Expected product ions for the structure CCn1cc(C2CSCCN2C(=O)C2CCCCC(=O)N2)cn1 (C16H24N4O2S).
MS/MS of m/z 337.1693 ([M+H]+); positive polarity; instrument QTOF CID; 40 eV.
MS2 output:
84.0817 12 C5H10N+
109.0766 13 C6H9N2+
112.0763 41 C6H10NO+
123.0922 9 C7H11N2+
125.0176 20 C5H5N2S+
136.0223 29 C7H6NS+
153.0486 100 C7H9N2S+
198.1065 12 C9H16N3S+
